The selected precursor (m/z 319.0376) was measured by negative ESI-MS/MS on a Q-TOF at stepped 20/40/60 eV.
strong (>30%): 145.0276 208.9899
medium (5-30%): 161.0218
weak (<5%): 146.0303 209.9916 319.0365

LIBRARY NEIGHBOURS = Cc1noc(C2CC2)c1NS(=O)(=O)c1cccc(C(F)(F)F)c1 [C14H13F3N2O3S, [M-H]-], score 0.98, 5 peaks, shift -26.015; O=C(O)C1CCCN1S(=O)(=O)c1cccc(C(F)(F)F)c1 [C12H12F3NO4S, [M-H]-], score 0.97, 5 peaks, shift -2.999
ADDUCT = [M-H]-
FORMULA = C12H11F3N2O3S
SMILES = Cc1noc(C)c1NS(=O)(=O)c1ccc(C(F)(F)F)cc1
